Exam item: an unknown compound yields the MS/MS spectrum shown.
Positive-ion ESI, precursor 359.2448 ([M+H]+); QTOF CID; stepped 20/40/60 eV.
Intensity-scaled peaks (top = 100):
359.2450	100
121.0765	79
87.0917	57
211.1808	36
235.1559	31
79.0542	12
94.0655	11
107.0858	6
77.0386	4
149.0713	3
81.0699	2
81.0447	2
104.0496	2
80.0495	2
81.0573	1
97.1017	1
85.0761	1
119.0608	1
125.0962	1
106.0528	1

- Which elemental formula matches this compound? C20H30N4O2
- Common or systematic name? 3-cyclopentyl-1-[4-(4,5,6,7-tetrahydro-1H-indazole-6-carbonyl)piperazin-1-yl]propan-1-one
- Candidate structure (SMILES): O=C(CCC1CCCC1)N1CCN(C(=O)C2CCc3cn[nH]c3C2)CC1
